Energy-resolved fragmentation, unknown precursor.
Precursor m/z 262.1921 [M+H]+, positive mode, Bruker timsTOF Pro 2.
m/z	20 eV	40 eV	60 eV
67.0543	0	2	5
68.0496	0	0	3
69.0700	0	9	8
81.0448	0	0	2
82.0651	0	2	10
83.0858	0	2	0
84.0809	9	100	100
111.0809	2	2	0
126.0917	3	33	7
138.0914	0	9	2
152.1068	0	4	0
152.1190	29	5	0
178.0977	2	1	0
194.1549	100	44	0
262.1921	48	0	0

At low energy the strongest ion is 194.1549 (C12H20NO+), but at high energy 84.0809 (C5H10N+) outgrows it.
- Molecular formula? C15H23N3O
- Annotated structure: CC(CC(=O)N1CCCC1Cn1cccn1)C1CC1
- What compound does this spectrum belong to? 3-cyclopropyl-1-{2-[(1H-pyrazol-1-yl)methyl]pyrrolidin-1-yl}butan-1-one
